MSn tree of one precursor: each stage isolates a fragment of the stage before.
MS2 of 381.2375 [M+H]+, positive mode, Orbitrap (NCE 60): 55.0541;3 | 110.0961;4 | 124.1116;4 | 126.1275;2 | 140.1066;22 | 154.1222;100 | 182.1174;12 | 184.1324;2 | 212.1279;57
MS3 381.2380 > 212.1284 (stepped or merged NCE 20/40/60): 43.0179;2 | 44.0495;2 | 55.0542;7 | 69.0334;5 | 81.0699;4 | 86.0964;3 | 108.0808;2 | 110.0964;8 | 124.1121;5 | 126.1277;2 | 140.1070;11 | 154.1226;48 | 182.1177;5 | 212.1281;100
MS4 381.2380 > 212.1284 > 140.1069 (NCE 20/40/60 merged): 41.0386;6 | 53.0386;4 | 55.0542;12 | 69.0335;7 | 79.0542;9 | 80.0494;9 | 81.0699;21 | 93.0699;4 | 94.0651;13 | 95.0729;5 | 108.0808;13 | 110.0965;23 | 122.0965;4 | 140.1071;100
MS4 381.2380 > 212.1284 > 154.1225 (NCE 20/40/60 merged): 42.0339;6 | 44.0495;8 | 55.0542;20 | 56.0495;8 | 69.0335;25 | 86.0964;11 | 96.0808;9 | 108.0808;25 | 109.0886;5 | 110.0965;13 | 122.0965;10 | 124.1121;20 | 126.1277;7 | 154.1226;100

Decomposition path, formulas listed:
C20H33N2O5+ -(C9H15NO2)-> C11H18NO3+ -(C3H4O2)-> C8H14NO+
C20H33N2O5+ -(C9H15NO2)-> C11H18NO3+ -(C2H2O2)-> C9H16NO+
1. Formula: C20H32N2O5
2. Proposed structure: CC1(C)CN(C(=O)COCC(=O)N2CC(C)(C)C3COCC32)C2COCC21
